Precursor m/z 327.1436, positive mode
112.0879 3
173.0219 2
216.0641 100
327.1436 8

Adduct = [M+H]+
Candidate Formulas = C15H17F3N4O (+2.7 ppm), C15H20F2N4S (-4.1 ppm), C14H25ClF2N2S (-9.8 ppm), C15H23N2O4P (-9.9 ppm); 47 CHNOPSFCl formulas within 10 ppm
Formula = C15H17F3N4O
Fragments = 216.0641 C10H9F3NO+, 112.0879 C5H10N3+
Smiles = CC(C)c1nncn1CCNC(=O)c1ccc(C(F)(F)F)cc1
Instrument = Bruker timsTOF Pro 2
Collision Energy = 20 eV
Ccs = 175.8
